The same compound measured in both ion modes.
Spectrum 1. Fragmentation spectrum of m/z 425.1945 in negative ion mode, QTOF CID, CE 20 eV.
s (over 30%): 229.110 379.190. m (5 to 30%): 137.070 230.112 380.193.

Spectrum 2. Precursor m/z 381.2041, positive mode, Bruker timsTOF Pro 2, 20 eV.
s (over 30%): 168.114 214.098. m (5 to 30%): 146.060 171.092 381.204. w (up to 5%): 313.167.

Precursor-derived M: 380.1963 from 425.1945 as [M+HCOO]-, 380.1968 from 381.2041 as [M+H]+.
{"formula": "C20H24N6O2", "fragments": "from the [M+H]+ precursor, 214.098 C12H12N3O+, 171.092 C11H11N2+, 168.114 C8H14N3O+, 146.060 C9H8NO+", "smiles": "Cc1noc(C2CCCN(C(=O)NCc3ccccc3Cn3cccn3)C2)n1", "name": "3-(3-methyl-1,2,4-oxadiazol-5-yl)-N-({2-[(1H-pyrazol-1-yl)methyl]phenyl}methyl)piperidine-1-carboxamide"}
